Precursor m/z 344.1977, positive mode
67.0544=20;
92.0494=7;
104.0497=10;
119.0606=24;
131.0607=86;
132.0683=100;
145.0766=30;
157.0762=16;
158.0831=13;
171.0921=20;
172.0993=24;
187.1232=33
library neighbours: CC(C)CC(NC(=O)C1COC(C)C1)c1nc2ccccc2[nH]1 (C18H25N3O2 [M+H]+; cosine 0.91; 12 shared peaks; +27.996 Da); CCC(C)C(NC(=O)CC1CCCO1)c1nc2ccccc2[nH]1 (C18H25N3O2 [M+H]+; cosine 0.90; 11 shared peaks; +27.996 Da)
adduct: [M+H]+
formula: C19H25N3O3
fragments: 187.1232 C12H15N2+; 172.0993 C11H12N2+; 171.0921 C11H11N2+; 157.0762 C10H9N2+; 132.0683 C8H8N2+; 131.0607 C8H7N2+; 119.0606 C7H7N2+; 67.0544 C5H7+
smiles: CCC(C)C(NC(=O)C1CCC(C(=O)O)C1)c1nc2ccccc2[nH]1
instrument: Bruker timsTOF Pro 2
collision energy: 60 eV
ccs: 183.3
